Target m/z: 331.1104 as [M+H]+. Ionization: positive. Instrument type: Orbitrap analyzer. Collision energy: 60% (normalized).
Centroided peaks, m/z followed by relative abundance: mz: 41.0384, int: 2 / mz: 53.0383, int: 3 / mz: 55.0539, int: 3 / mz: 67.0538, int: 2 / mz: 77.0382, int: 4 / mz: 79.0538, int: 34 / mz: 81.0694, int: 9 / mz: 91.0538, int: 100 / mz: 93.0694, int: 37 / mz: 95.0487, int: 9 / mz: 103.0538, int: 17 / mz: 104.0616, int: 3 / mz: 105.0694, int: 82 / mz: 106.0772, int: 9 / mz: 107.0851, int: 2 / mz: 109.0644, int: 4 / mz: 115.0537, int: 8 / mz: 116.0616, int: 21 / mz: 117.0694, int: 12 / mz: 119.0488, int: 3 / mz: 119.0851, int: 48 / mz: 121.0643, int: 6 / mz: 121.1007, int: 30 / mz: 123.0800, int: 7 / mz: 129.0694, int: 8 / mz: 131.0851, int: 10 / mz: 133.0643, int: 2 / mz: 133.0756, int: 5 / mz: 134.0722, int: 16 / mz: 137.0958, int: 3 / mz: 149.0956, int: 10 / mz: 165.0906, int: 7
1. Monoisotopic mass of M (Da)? 330.1038
2. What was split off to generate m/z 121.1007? C8H6N2O3S
3. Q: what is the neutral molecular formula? C17H18N2O3S
4. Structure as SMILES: COc1c(C)cc(S(=O)(=O)n2cnc3ccccc32)c(C)c1C
